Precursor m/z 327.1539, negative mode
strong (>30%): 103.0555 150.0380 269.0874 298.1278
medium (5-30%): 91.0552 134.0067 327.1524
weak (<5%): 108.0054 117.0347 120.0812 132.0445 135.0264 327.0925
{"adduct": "[M-H]-", "neutral_mass": "328.1609", "formula": "C19H24N2OS", "precursor_ion": "C19H23N2OS-", "smiles": "CCSc1ccc(C(C)NC(=O)C(CN)c2ccccc2)cc1", "instrument": "Bruker timsTOF Pro 2", "collision_energy": "stepped 20/40/60 eV", "ccs": "186.3"}
